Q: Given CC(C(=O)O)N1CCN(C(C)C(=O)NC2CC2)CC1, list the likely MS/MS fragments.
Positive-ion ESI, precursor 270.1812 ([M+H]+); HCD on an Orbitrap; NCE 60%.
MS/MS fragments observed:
STRONG:
97.0758 [C5H9N2+], 112.0992 [C6H12N2+]
MEDIUM:
70.0648 [C4H8N+], 72.0805 [C4H10N+], 84.0805 [C5H10N+], 100.0754 [C5H10NO+], 111.0915 [C6H11N2+], 139.1228 [C8H15N2+], 185.1286 [C9H17N2O2+]
WEAK:
56.0492 [C3H6N+], 68.0491 [C4H6N+], 83.0601 [C4H7N2+], 96.0805 [C6H10N+], 113.1071 [C6H13N2+], 128.0704 [C6H10NO2+]
